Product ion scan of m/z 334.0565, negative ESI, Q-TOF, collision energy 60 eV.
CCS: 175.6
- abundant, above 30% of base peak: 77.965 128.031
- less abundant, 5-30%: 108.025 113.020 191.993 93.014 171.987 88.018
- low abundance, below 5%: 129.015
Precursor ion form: [M-H]-
Composition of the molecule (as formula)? C13H15F2NO5S
Which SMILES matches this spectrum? O=C(O)CC1(NS(=O)(=O)c2cc(F)ccc2F)CCOCC1
Name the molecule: 2-[4-(2,5-difluorobenzenesulfonamido)oxan-4-yl]acetic acid
